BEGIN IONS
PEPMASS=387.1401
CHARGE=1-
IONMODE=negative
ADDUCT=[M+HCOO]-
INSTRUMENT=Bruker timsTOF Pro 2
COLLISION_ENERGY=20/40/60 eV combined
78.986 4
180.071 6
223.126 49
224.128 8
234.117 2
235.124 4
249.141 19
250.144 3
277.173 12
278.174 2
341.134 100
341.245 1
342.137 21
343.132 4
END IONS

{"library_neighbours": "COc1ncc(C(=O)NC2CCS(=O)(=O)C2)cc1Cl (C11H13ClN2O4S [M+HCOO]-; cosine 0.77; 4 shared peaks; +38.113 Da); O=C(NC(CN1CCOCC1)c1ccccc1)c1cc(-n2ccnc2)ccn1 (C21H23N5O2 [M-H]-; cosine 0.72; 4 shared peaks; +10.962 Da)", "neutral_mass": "342.1413", "formula": "C16H23FN2O3S", "precursor_ion": "C17H24FN2O5S-", "groups": "amide; sulfone; tertiary amine; benzene ring; aryl fluoride", "smiles": "CC(C)C(NC(=O)CN1CCS(=O)(=O)CC1)c1ccc(F)cc1"}
